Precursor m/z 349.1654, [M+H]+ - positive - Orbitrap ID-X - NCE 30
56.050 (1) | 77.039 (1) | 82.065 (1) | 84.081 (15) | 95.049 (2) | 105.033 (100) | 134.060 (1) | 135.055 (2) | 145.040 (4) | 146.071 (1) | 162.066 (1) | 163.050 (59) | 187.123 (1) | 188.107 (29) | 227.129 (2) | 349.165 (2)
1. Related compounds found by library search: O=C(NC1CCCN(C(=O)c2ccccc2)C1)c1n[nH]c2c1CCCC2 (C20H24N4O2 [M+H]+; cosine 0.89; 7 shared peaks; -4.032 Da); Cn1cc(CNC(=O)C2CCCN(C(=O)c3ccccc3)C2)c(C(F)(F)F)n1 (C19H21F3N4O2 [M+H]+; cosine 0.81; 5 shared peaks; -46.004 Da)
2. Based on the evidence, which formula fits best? C20H20N4O2
3. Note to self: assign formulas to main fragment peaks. 188.107 C12H14NO+; 105.033 C7H5O+; 84.081 C5H10N+
